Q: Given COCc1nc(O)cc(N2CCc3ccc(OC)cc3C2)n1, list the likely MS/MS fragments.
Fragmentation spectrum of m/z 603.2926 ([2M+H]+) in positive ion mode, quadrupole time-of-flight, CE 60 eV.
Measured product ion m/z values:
above 30% of base peak:
162.0918 [C10H12NO+] 270.1247 [C15H16N3O2+] 302.1510 [C16H20N3O3+]
5-30%:
135.0812 [C9H11O+] 147.0799 [C10H11O+] 168.0771 [C7H10N3O2+]
below 5%:
145.0653 [C10H9O+] 255.1004
